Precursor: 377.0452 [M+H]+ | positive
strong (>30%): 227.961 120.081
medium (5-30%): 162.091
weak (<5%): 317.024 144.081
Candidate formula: C18H14Cl2N2O3. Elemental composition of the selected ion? C18H15Cl2N2O3+. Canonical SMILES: CC(=O)N(CN1C(=O)c2cc(Cl)c(Cl)cc2C1=O)c1ccccc1C. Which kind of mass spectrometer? Orbitrap ID-X. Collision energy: NCE 30.
